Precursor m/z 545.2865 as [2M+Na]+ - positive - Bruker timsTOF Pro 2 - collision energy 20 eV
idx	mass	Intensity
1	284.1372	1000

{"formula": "C14H19N3O2", "precursor_ion": "C28H38N6NaO4+"}
